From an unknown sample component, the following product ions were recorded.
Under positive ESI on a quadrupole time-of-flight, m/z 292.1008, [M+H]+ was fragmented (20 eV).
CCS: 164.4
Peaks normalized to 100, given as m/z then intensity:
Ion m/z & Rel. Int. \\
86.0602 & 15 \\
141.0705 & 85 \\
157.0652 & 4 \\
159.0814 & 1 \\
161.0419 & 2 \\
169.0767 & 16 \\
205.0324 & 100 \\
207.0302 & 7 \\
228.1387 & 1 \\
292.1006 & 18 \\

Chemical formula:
C15H17NO3S
Candidate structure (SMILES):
Cc1ccc2cc(S(=O)(=O)N3CCOCC3)ccc2c1
